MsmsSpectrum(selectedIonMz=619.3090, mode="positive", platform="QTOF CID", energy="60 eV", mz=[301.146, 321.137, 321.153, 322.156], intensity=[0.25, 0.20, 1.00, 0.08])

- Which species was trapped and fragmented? [2M+Na]+
- Which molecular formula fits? C14H20F2N4O
